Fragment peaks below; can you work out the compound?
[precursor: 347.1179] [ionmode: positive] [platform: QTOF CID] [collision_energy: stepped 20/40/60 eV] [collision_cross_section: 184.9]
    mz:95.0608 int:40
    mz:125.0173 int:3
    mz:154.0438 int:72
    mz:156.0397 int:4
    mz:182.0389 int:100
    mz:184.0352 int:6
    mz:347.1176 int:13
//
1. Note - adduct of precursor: [M+H]+
2. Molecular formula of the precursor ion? C16H19N4O3S+
3. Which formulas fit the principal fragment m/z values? 182.0389 C7H8N3OS+, 154.0438 C6H8N3S+, 95.0608 C5H7N2+
4. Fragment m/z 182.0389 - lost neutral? C9H11NO2
5. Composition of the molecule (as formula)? C16H18N4O3S
6. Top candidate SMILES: Cc1cc(N)nc(SCC(=O)Nc2ccc3c(c2)OCCCO3)n1
7. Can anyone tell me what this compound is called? 2-[(4-amino-6-methylpyrimidin-2-yl)sulfanyl]-N-(3,4-dihydro-2H-1,5-benzodioxepin-7-yl)acetamide
